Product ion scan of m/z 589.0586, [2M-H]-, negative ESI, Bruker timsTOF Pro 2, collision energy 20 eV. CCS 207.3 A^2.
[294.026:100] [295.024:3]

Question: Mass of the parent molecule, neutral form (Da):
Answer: 295.0326
Question: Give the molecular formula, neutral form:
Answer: C10H11F2NO5S
